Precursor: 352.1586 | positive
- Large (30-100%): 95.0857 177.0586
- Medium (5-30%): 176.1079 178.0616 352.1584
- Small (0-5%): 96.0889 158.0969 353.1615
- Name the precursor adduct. [M+H]+
- Formula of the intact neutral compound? C18H25NO4S
- Unsaturation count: 7
- What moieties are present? sulfonamide; benzene ring; pyrrolidine
- What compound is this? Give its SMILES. O=S(=O)(CCC1CCCCO1)N1CCC2(C1)OCc1ccccc12
- What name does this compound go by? 1'-[2-(oxan-2-yl)ethanesulfonyl]-3H-spiro[2-benzofuran-1,3'-pyrrolidine]
- Instrument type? Bruker timsTOF Pro 2
- Energy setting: 20 eV
- Collision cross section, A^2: 178.1
